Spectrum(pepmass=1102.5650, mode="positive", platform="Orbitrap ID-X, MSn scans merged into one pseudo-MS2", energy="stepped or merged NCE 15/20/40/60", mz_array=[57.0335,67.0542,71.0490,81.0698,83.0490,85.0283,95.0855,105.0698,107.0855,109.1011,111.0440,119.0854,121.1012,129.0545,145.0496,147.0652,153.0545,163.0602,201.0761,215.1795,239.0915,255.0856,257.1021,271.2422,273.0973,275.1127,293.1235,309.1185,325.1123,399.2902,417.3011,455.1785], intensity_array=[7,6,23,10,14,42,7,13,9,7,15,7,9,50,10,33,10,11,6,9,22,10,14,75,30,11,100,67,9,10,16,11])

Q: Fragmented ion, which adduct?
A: [M+NH4]+
Q: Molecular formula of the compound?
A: C50H84O25
Q: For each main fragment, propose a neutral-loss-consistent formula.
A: 309.1185 C12H21O9+; 293.1235 C12H21O8+; 273.0973 C12H17O7+; 147.0652 C6H11O4+; 129.0545 C6H9O3+; 111.0440 C6H7O2+; 85.0283 C4H5O2+; 71.0490 C4H7O+
Q: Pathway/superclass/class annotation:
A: Terpenoids; Sesquiterpenoids
Q: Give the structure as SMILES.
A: C=CC(C)(CCC=C(C)CCC=C(C)CCC=C(C)COC1OC(C)C(O)C(OC2OC(COC3OC(C)C(O)C(O)C3O)C(O)C(O)C2O)C1O)OC1OC(CO)C(O)C(O)C1OC1OC(CO)C(O)C(O)C1O
Q: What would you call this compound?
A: Capsianoside ii
Q: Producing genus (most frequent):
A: Capsicum
